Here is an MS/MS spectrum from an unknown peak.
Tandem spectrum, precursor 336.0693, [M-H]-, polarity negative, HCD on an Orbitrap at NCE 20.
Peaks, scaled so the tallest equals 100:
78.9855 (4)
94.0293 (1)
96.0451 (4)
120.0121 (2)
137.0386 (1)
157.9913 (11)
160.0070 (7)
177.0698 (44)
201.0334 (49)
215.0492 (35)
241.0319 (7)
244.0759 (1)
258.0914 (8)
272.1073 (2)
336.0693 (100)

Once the [M-H]- adduct is accounted for, M = 336.0693 + 1.0073 = 337.0766 Da.
My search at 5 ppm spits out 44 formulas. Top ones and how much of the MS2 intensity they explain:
C11H19N3O5S2 -0.1 ppm, 100%
C9H13F2N7O3S -0.9 ppm, 100%
C13H16N5O2PS +1.0 ppm, 99%
C10H17FN5O3PS -2.4 ppm, 100%
Equal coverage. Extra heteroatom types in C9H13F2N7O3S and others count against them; C11H19N3O5S2 stands (-0.1 ppm, RDBE 4).
Explaining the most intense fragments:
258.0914 C10H16N3O3S-, loss of CH2O2S
241.0319 C6H13N2O4S2-, loss of C5H5NO
215.0492 C8H11N2O3S-, loss of C3H7NO2S
201.0334 C7H9N2O3S-, loss of C4H9NO2S
177.0698 C6H13N2O2S-, loss of C5H5NO3S
160.0070 C5H6NO3S-, loss of C6H12N2O2S
157.9913 C5H4NO3S-, loss of C6H14N2O2S
Conclusion: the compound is Cc1cc(CS(=O)(=O)N2CCN(S(C)(=O)=O)C(C)C2)on1, formula C11H19N3O5S2.
